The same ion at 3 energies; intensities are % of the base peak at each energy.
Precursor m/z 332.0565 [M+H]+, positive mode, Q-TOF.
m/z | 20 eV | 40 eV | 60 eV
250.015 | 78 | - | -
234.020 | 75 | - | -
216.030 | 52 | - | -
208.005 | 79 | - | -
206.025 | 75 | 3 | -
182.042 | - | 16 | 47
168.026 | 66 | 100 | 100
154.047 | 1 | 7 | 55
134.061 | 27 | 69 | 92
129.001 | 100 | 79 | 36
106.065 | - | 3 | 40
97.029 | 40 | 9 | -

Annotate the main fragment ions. 250.015 C9H7F3NO2S+, 234.020 C9H7F3NOS+, 154.047 C8H6F2N+, 134.061 C8H8NO+, 129.001 C5H5O2S+, 106.065 C7H8N+. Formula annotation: C14H12F3NO3S. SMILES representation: c1(C(F)(F)F)ccccc1NC(=O)CS(=O)c1ccoc1C.
